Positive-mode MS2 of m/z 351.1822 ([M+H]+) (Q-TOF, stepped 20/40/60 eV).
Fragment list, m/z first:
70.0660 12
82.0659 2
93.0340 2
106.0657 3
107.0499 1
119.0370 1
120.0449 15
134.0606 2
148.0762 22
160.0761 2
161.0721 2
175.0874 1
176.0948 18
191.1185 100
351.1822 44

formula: C20H22N4O2
smiles: Cn1c(CN2CCN(c3ccccc3O)CC2)nc2ccccc2c1=O
